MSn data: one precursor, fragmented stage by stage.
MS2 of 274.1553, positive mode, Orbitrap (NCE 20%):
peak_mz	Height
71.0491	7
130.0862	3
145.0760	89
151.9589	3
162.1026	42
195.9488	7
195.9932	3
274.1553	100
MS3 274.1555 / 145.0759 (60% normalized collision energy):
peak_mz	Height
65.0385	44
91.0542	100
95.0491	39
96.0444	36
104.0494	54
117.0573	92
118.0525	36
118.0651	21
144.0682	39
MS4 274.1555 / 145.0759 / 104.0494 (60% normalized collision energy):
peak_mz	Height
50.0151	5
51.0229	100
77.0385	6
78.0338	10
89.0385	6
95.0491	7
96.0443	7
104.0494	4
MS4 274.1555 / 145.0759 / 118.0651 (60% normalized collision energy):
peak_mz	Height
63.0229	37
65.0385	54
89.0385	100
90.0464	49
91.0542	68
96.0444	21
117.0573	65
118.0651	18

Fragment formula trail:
C15H20N3O2+, minus C6H11NO2 gives C9H9N2+, minus C2H3N gives C7H6N+
C15H20N3O2+, minus C6H11NO2 gives C9H9N2+, minus CHN gives C8H8N+
{"adduct": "[M+H]+", "formula": "C15H19N3O2", "smiles": "O=C(CC1CCCO1)NCCc1c[nH]c2ncccc12"}
